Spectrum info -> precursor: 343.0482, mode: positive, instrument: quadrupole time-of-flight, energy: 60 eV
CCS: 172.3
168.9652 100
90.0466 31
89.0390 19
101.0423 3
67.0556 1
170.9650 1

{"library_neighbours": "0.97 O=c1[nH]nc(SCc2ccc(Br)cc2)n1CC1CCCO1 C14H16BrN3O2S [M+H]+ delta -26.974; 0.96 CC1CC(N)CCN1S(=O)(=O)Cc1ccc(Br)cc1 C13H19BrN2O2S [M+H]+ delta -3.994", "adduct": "[M+H]+", "neutral_mass": "342.0401", "formula": "C14H19BrN2OS", "smiles": "NC(=O)CN(Cc1cccc(Br)c1)C1CCSCC1", "name": "2-{[(3-bromophenyl)methyl](thian-4-yl)amino}acetamide"}
